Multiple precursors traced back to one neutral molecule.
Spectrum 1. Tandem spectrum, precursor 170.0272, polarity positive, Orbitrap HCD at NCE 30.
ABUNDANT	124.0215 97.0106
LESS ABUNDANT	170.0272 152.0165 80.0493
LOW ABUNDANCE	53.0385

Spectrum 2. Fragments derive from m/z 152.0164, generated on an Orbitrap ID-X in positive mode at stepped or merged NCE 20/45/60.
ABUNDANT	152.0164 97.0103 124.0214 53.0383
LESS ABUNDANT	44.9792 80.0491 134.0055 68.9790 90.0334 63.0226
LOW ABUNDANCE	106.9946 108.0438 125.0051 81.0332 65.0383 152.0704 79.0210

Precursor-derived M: 169.0199 from 170.0272 as [M+H]+; 169.0197 from 152.0164 as [M+H-H2O]+.
Composition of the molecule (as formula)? C7H7NO2S
Annotate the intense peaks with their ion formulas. from the [M+H-H2O]+ precursor, 134.0055 C7H4NS+; 124.0214 C6H6NS+; 106.9946 C6H3S+; 68.9790 C3HS+
Putative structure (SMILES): O=C(O)c1ncsc1C1CC1
Title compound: 5-cyclopropyl-1,3-thiazole-4-carboxylic acid
